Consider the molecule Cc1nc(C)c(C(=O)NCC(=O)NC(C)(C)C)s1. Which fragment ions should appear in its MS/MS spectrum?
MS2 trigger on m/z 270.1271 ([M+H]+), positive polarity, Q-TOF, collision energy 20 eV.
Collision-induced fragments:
m/z	140.017	169.044	171.041	197.038	270.128
abundance	8	100	5	30	53
CCS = 172.4
